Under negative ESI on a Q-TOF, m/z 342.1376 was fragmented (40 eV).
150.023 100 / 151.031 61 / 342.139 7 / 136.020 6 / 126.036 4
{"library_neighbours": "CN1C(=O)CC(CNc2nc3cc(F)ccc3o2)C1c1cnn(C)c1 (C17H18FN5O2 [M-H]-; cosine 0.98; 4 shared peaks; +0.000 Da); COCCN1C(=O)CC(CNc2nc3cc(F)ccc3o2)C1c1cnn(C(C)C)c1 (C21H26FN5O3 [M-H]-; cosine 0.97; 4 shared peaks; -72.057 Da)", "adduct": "[M-H]-", "formula": "C17H18FN5O2", "precursor_ion": "C17H17FN5O2-", "fragments": "151.031 C7H4FN2O-, 136.020 C7H3FNO-", "groups": "lactam; benzene ring; imidazole; aryl fluoride", "smiles": "c1c(F)ccc2oc(NCC3CC(=O)N(C)C3c3nccn3C)nc12", "name": "(4S,5R)-4-{[(5-fluoro-1,3-benzoxazol-2-yl)amino]methyl}-1-methyl-5-(1-methyl-1H-imidazol-2-yl)pyrrolidin-2-one"}
